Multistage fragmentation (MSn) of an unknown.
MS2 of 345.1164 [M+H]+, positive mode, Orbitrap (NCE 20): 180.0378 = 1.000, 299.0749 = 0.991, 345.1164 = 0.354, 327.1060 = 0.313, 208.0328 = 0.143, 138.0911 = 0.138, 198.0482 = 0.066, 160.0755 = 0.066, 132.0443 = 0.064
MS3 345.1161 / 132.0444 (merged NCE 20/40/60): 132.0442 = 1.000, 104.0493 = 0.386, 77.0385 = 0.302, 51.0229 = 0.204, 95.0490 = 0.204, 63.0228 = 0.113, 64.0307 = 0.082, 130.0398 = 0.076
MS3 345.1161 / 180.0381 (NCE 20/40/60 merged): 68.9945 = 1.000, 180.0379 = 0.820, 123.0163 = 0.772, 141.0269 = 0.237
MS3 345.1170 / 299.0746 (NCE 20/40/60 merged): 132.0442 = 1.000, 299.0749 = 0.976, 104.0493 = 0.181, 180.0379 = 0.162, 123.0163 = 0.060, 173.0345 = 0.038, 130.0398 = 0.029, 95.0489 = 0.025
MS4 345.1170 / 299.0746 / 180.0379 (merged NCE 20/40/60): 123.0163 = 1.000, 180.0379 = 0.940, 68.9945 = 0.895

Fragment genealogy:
C14H16F3N4O3+, minus C6H10F3N3O2 gives C8H6NO+
C14H16F3N4O3+, minus C9H11NO2 gives C5H5F3N3O+
C14H16F3N4O3+, minus C2H6O gives C12H10F3N4O2+, minus C7H5NO gives C5H5F3N3O+
Question: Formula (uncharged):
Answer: C14H15F3N4O3
Question: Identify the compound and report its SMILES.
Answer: CCOc1ccccc1NC(=O)Cn1nc(C(F)(F)F)n(C)c1=O
